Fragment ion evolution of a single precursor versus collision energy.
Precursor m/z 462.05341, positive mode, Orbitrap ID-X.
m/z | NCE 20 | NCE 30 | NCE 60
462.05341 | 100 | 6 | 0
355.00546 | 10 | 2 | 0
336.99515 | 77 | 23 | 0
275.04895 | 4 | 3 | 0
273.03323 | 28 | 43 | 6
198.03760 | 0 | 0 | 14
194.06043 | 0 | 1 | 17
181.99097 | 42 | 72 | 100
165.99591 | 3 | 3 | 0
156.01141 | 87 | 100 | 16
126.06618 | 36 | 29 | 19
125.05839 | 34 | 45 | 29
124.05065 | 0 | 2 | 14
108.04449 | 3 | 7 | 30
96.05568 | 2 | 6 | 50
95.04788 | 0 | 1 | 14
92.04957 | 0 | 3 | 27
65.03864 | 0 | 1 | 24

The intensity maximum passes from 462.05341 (C18H16N5O6S2+) at low energy to 181.99097 (C7H4NO3S+) at high energy.
adduct: [M+H]+
formula: C18H15N5O6S2
class: Benzenoids > Benzene and substituted derivatives > Benzenesulfonamides
name: Necrosulfonamide
smiles: COc1nccnc1NS(=O)(=O)c1ccc(NC(=O)C=Cc2ccc([N+](=O)[O-])s2)cc1
